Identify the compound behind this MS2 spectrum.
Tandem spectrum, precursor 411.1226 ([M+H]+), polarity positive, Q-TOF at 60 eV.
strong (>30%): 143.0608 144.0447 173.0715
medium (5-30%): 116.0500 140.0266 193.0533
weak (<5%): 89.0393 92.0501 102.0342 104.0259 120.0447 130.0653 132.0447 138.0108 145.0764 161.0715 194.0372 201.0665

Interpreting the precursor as [M+H]+ gives M = 411.1226 - 1.0073, i.e. 410.1153 Da.
217 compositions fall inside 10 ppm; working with C21H19ClN4O3 (+1.8 ppm; RDBE 14).
Breaking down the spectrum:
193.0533 C10H10ClN2+, loss of C11H10N2O3
173.0715 C10H9N2O+, loss of C11H11ClN2O2
161.0715 C9H9N2O+, loss of C12H11ClN2O2
144.0447 C9H6NO+, loss of C12H14ClN3O2
143.0608 C9H7N2+, loss of C12H13ClN2O3
140.0266 C7H7ClN+, loss of C14H13N3O3
138.0108 C7H5ClN+, loss of C14H15N3O3
132.0447 C8H6NO+, loss of C13H14ClN3O2
116.0500 C8H6N+, loss of C13H14ClN3O3
The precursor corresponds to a C21H19ClN4O3 species with structure c1cc(Cl)ccc1N1CCC(NC(=O)Cn2c(C)nc3ccccc3c2=O)C1=O.
